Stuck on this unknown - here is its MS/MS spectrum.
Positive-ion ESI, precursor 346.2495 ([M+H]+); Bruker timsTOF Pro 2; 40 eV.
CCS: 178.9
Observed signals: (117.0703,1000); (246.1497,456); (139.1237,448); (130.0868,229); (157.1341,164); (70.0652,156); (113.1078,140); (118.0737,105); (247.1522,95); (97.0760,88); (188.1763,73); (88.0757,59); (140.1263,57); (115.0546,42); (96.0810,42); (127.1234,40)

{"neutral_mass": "345.2416", "precursor_ion": "C20H32N3O2+", "formula": "C20H31N3O2", "rdbe": "7", "smiles": "CN1CCN(CC(O)CN(C)C(=O)CC2CCc3ccccc32)CC1", "name": "2-(2,3-dihydro-1H-inden-1-yl)-N-[2-hydroxy-3-(4-methylpiperazin-1-yl)propyl]-N-methylacetamide"}
